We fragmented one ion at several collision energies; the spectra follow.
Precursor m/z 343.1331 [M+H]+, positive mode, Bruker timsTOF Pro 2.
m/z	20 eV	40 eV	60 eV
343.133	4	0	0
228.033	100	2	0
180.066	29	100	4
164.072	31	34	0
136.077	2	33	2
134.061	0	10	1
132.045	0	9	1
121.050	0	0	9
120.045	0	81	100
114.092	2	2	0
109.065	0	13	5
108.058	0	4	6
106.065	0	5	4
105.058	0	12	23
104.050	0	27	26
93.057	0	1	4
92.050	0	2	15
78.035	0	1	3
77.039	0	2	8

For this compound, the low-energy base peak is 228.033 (C9H10NO4S+) and the high-energy base peak is 120.045 (C7H6NO+).
formula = C15H22N2O5S
smiles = O1C(C)CN(S(=O)(=O)c2ccc(NCC(=O)OC)cc2)CC1C
